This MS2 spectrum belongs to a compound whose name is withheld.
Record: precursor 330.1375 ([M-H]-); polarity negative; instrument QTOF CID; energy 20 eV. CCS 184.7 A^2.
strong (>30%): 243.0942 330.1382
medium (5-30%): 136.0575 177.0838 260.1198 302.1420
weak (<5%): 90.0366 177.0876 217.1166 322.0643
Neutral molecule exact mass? 331.1445. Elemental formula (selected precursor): C16H17FN5O2-. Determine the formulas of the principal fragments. 302.1420 C15H17FN5O-, 136.0575 C8H7FN-. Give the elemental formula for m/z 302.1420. C15H17FN5O-. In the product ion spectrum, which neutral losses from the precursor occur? CO (carbon monoxide) to 302.1420. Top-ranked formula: C16H18FN5O2. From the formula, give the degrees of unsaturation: 10. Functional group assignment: amide; lactam; benzene ring; aryl fluoride. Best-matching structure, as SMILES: CC(=O)NCc1cn(C2CCCN(c3cccc(F)c3)C2=O)nn1. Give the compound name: N-({1-[1-(3-fluorophenyl)-2-oxopiperidin-3-yl]-1H-1,2,3-triazol-4-yl}methyl)acetamide.
